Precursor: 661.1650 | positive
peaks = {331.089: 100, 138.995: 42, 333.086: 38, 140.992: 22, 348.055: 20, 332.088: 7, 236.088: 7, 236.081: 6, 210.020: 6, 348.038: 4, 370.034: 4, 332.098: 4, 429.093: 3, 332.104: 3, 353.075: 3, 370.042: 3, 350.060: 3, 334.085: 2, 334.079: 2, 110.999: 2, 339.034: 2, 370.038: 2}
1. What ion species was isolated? [2M+H]+
2. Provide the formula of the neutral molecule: C14H19ClN2O3S
3. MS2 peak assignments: 138.995 C7H4ClO+
4. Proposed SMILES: c1(Cl)ccccc1C(=O)N1CCCCC1CNS(C)(=O)=O
5. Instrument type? Bruker timsTOF Pro 2
6. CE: 20/40/60 eV combined
